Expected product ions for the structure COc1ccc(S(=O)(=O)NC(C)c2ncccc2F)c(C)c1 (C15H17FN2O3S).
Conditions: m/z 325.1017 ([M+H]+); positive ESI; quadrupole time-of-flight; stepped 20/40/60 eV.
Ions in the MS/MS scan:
Mass  RelativeIntensity
77.0393  9
78.0455  6
91.0549  16
96.0250  4
121.0654  34
124.0564  100
137.0604  7
185.0272  18
202.0538  3
203.0290  18
325.1022  7
